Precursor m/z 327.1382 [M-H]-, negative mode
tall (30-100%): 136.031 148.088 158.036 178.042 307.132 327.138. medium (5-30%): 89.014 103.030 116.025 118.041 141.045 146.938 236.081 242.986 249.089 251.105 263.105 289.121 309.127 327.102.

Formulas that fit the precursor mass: C10H25ClN6O2S (+2.0 ppm), C16H17FN6O (+2.1 ppm), C15H27ClF2OS (+4.7 ppm); 25 CHNOPSFCl formulas within 5 ppm
Which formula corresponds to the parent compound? C16H17FN6O
Elucidated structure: N#Cc1cnc(NCC2CCC(c3nc(C4CC4)n[nH]3)O2)c(F)c1
Instrument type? Orbitrap ID-X
Energy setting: NCE 20/30/60 merged
